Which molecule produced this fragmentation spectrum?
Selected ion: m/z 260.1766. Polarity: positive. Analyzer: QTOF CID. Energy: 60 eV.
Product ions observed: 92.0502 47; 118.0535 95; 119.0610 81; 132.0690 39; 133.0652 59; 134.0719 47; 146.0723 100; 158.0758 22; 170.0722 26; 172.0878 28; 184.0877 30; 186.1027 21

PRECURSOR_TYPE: [M+H]+
Suggest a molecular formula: C15H21N3O
Can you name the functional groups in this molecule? alcohol; aniline nitrogen; benzene ring; piperidine; imidazole
Which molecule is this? [1-(1H-1,3-benzodiazol-2-yl)-3-ethylpiperidin-3-yl]methanol
Structure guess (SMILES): C(O)C1(CC)CCCN(c2nc3ccccc3[nH]2)C1
